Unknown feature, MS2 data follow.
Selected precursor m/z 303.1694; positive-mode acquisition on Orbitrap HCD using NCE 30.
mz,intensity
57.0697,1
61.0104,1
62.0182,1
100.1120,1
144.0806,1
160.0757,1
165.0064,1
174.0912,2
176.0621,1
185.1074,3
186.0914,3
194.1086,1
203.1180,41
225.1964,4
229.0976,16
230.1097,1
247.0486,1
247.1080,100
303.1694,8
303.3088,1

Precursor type [M+H]+; M(neutral) = 303.1694 - 1.0073 = 302.1621 Da.
Mass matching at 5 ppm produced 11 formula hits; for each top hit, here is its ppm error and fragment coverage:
C10H19FN8O2 +2.1 ppm, 38%
C15H24F2N2S -2.3 ppm, 58%
C17H22N2O3 -3.0 ppm, 94%
C8H24FN6O3P -3.4 ppm, 93%
C9H24ClFN6O2 -4.0 ppm, 68%
C17H22N2O3 accounts for the largest share of fragment intensity and is selected (-3.0 ppm, RDBE 8).
Main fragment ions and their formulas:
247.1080 C13H15N2O3+, loss of butene (C4H8)
229.0976 C13H13N2O2+, loss of C4H10O
203.1180 C12H15N2O+, loss of a Boc group, as isobutene + CO2 (C5H8O2)
Give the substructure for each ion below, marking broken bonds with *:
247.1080 *OC(=O)N1CCC2(CC1)Cc1ncccc1C2=O
229.0976 *C(=O)N1CCC2(CC1)Cc1ncccc1C2=O
203.1180 *N1CCC2(CC1)Cc1ncccc1C2=O
The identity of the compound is c1ccc2c(n1)CC1(CCN(C(=O)OC(C)(C)C)CC1)C2=O, formula C17H22N2O3.
